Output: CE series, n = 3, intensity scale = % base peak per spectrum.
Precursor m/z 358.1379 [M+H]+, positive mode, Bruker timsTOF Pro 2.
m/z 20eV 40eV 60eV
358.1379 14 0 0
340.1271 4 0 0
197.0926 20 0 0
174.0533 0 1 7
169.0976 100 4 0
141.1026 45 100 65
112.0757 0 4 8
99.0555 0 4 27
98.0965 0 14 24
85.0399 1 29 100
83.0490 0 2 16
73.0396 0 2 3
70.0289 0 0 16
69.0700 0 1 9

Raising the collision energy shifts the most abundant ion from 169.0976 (C8H13N2O2+) to 85.0399 (C3H5N2O+).
{"fragments": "197.0926 C9H13N2O3+; 169.0976 C8H13N2O2+; 141.1026 C7H13N2O+; 99.0555 C4H7N2O+; 98.0965 C6H12N+; 85.0399 C3H5N2O+; 83.0490 C5H7O+; 70.0289 C3H4NO+", "formula": "C16H18F3N3O3", "smiles": "FC(F)(F)c1ccc(NC(=O)CN2C(=O)NC(CC(C)C)C2=O)cc1"}
